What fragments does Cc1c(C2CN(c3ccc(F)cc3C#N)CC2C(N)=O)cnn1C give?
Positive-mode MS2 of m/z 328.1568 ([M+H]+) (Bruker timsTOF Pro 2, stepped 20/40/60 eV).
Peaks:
94.0659=8
109.0763=100 "C6H9N2+"
122.0405=9 "C7H5FN+"
122.0601=6
135.0917=21 "C8H11N2+"
147.0353=6 "C8H4FN2+"
147.0918=8 "C9H11N2+"
148.0624=12
149.0512=30 "C8H6FN2+"
163.0867=55 "C9H11N2O+"
180.1133=46 "C9H14N3O+"
187.0665=10 "C11H8FN2+"
257.1197=35 "C14H14FN4+"
283.1353=10 "C16H16FN4+"
311.1299=55 "C17H16FN4O+"
328.1569=65 "C17H19FN5O+"
